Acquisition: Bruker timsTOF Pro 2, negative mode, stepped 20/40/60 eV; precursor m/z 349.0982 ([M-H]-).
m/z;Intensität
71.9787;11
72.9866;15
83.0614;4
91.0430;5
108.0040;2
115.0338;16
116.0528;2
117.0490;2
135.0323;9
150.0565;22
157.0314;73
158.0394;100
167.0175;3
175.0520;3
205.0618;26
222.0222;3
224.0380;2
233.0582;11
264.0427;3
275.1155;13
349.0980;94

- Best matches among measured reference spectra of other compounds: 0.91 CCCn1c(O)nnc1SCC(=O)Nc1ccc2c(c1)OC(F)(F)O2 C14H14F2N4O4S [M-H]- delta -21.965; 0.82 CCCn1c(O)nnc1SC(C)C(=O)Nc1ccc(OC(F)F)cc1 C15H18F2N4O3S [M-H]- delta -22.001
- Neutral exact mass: 350.1049
- Candidate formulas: C15H18N4O4S (+1.7 ppm), C18H17F3N2S (-2.8 ppm), C14H23ClN2O4S (-3.5 ppm); 104 CHNOPSFCl formulas within 10 ppm
- Write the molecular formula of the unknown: C15H18N4O4S
- Fragment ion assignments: 158.0394 C5H8N3OS-; 150.0565 C8H8NO2-; 91.0430 C6H5N-
- Moieties: ester, amide, methoxy, thioether, benzene ring
- Molecular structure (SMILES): CCCn1c(O)nnc1SCC(=O)Nc1ccc(C(=O)OC)cc1
